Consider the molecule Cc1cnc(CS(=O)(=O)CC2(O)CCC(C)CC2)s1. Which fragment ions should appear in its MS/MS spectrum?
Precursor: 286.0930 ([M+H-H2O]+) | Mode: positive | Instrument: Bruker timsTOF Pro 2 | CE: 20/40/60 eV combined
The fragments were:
# mz;I(rel);ion
79.0559;0.03;C6H7+
85.0116;0.03;
109.1008;0.06;C8H13+
112.0215;0.46;C5H6NS+
113.0300;1.00;C5H7NS+
130.0324;0.03;
177.9993;0.16;C5H8NO2S2+
286.0906;0.07;
CCS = 167.8
